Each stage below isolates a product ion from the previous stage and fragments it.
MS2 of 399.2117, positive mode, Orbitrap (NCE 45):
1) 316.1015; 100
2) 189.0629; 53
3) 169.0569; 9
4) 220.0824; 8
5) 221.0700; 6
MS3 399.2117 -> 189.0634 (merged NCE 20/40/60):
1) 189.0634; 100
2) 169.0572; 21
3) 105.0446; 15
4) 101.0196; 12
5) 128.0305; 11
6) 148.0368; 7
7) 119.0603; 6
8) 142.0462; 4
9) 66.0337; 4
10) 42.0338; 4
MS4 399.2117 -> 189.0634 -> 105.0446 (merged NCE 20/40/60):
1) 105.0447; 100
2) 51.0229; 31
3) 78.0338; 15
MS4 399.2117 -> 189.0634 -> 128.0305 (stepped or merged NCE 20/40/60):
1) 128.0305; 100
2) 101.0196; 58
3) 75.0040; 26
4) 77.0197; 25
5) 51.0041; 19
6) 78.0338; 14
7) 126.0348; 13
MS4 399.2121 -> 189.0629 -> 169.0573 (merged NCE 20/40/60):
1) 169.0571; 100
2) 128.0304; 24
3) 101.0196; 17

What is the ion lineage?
C18H26F3N6O+ -(C10H18N4O)-> C8H8F3N2+ -(C2H3F3)-> C6H5N2+
C18H26F3N6O+ -(C10H18N4O)-> C8H8F3N2+ -(C2H4FN)-> C6H4F2N+
C18H26F3N6O+ -(C10H18N4O)-> C8H8F3N2+ -(FH)-> C8H7F2N2+
ADDUCT	[M+H]+
FORMULA	C18H25F3N6O
SMILES	CCCN(CCC)C(=O)c1cc2n(n1)C(C(F)(F)F)CC(c1cnn(C)c1)N2
